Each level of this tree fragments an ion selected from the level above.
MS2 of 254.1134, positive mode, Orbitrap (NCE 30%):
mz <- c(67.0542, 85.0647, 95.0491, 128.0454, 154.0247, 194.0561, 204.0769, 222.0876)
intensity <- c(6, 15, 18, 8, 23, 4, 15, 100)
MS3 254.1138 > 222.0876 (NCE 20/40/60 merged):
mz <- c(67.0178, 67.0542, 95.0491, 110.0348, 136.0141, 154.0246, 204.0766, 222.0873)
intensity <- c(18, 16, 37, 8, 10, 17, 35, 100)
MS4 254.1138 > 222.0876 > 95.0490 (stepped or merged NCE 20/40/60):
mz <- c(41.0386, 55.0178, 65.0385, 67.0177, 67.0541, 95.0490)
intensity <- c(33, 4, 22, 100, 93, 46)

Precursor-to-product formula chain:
C11H16N3O4+ -(CH4O)-> C10H12N3O3+ -(C4H5N3O2)-> C6H7O+
Adduct: [M+H]+. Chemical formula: C11H15N3O4. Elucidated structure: COC1(CC(=O)Nc2cc(C(=O)O)[nH]n2)CCC1.
